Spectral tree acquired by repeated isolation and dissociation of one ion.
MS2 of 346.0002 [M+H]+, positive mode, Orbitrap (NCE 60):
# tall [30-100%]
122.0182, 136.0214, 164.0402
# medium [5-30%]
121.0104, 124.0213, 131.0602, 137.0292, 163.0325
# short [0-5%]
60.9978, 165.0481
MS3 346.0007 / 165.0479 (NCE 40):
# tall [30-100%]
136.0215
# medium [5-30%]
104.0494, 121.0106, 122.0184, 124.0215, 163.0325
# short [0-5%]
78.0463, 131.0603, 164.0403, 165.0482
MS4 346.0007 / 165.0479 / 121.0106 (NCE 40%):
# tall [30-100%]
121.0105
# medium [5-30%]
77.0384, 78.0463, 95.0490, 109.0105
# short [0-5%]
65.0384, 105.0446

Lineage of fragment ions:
C15H13BrN3S+, minus C7H4BrN gives C8H9N2S+, minus CH4N2 gives C7H5S+
{"formula": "C15H12BrN3S", "smiles": "Cn1c(=NN=Cc2ccc(Br)cc2)sc2ccccc21"}
